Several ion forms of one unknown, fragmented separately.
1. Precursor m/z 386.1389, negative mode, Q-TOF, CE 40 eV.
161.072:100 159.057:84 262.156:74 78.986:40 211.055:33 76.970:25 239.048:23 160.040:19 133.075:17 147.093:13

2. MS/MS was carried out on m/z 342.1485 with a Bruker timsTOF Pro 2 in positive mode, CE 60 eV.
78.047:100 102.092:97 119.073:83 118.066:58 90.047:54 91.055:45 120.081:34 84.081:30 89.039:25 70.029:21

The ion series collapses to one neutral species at 341.1407 from 386.1389 as [M+HCOO]-, 341.1412 from 342.1485 as [M+H]+.
formula: C15H23N3O4S
fragments: from the [M+H]+ precursor, 119.073 C8H9N+, 118.066 C8H8N+, 102.092 C5H12NO+, 90.047 C7H6+, 78.047 C6H6+
smiles: CC1COCCN1C(=O)NCc1cccc(N(C)S(C)(=O)=O)c1
